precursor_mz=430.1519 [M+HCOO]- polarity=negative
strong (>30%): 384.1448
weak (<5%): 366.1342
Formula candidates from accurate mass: C22H19N5O2 (-0.5 ppm), C15H29Cl2N3O4 (+0.5 ppm), C14H21ClFN9O (-1.2 ppm), C17H20ClN9 (+1.8 ppm); 44 CHNOPSFCl formulas within 5 ppm. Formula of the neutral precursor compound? C22H19N5O2. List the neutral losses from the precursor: CH2O2 (formic acid from the adduct) to 384.1448. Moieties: amide; ketone; nitrile; benzene ring; pyrazole. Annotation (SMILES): Cc1ccc(C(=O)NC2CC2)cc1-n1ncc(C(=O)c2cccc(C#N)c2)c1N. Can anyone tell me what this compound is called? Acumapimod. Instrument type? Orbitrap ID-X. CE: NCE 20.
